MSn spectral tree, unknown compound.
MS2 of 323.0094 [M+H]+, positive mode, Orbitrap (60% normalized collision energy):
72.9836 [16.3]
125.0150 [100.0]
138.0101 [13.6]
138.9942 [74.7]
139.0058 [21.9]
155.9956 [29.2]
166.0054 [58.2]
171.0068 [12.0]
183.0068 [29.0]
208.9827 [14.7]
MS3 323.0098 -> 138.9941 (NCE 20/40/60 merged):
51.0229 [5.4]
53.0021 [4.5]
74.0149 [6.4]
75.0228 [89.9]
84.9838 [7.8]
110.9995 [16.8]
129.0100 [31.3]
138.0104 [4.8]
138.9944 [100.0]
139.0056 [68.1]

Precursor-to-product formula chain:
C13H9Cl2N4O2+ -(C6H5ClN4O)-> C7H4ClO+
FORMULA	C13H8Cl2N4O2
NAME	6-chloro-2-[2-(4-chlorophenyl)-2-oxoethyl][1,2,4]triazolo[4,3-b]pyridazin-3(2H)-one
SMILES	O=C(Cn1nc2ccc(Cl)nn2c1=O)c1ccc(Cl)cc1
